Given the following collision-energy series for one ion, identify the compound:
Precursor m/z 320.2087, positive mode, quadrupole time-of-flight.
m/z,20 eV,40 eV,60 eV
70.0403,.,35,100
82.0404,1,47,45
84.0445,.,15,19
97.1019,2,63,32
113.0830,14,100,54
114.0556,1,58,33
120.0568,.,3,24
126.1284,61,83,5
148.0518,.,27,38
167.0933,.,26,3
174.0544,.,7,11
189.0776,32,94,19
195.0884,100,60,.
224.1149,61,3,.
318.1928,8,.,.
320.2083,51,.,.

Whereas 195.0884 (C8H11N4O2+) is the most intense fragment under gentle conditions, 70.0403 (C2H4N3+) prevails under harsh ones.
{"adduct": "[M+H]+", "fragments": "224.1149 C9H14N5O2+, 195.0884 C8H11N4O2+, 189.0776 C9H9N4O+, 167.0933 C7H11N4O+, 148.0518 C7H6N3O+, 126.1284 C8H16N+, 114.0556 C5H8NO2+, 113.0830 C4H9N4+", "formula": "C16H25N5O2", "smiles": "CC1CCC(N2CC(C(=O)N(C)Cc3nnc[nH]3)CC2=O)CC1"}
